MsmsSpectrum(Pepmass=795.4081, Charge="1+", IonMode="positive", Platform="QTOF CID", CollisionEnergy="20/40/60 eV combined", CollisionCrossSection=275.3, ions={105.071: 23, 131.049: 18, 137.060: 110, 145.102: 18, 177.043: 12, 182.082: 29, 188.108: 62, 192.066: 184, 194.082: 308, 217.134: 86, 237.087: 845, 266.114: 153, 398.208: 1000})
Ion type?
[2M+H]+
Proposed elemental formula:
C22H27N3O4
Name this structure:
N-{[4-(carbamoylmethoxy)-3-methoxyphenyl]methyl}-3,3-dimethyl-2-phenylazetidine-1-carboxamide
Structure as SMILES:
CC1(C)CN(C(=O)NCc2ccc(OCC(N)=O)c(OC)c2)C1c1ccccc1
